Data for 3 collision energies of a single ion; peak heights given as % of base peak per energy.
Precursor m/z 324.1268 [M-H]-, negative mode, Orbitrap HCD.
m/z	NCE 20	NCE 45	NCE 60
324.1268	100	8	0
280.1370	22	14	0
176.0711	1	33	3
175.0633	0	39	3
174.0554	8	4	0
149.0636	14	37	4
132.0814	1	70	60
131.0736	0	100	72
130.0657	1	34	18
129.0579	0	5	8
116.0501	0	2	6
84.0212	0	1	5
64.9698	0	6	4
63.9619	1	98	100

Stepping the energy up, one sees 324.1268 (C16H22NO4S-) lose its lead to 63.9619 (O2S-).
Q: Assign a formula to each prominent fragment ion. 280.1370 C15H22NO2S-, 176.0711 C10H10NO2-, 175.0633 C10H9NO2-, 149.0636 C6H13O2S-, 132.0814 C9H10N-, 131.0736 C9H9N-, 130.0657 C9H8N-, 63.9619 O2S-. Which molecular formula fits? C16H23NO4S. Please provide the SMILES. CC(C)(C)CCS(=O)(=O)Nc1ccc(C2CC2C(=O)O)cc1.
